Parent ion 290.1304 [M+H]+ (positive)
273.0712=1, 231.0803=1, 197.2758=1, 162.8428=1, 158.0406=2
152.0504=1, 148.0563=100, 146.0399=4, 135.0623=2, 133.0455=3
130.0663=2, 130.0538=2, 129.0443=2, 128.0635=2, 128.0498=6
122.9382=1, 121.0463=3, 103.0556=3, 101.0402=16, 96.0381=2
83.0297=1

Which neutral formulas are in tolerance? C10H19F4N3S (-1.6 ppm), C15H16FN3O2 (+1.6 ppm), C12H17F2N3O3 (-2.3 ppm), C8H21F2N5S2 (+8.6 ppm); 25 CHNOPSFCl formulas within 10 ppm. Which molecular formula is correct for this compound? C15H16FN3O2. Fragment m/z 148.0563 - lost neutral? C6H10N2O2. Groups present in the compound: amide; lactam; benzene ring; indole; aryl fluoride. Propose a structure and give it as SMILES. N1(CC)CN(C(=O)Cc2c[nH]c3ccc(F)cc23)CC1=O. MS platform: Bruker timsTOF Pro 2. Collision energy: 60 eV. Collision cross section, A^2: 229.7.
